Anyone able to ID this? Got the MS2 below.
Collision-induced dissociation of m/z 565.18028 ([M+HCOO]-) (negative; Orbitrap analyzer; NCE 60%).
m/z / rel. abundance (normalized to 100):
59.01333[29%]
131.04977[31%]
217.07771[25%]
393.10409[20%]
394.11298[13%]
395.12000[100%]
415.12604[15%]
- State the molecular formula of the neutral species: C26H27F3N2O6
- Suggested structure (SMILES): C1(F)(F)Oc2ccc(C3(C(=O)Nc4cc5cc(C(C)(C)CO)n(CC(O)CO)c5cc4F)CC3)cc2O1
- Name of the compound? Tezacaftor
